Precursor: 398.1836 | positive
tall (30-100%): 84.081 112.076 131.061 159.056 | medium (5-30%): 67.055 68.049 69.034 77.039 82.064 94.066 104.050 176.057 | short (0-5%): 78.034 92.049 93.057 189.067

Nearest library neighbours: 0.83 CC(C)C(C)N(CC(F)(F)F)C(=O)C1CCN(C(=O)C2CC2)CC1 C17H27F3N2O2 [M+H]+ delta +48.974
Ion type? [M+H]+
Q: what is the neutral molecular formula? C20H23N5O4
Inferred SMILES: COC(=O)c1cn(-c2ccc(NC(=O)C3CCN(C(=O)C4CC4)CC3)cc2)nn1
Instrument: Bruker timsTOF Pro 2
CE: 60 eV
Collision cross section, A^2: 209.4
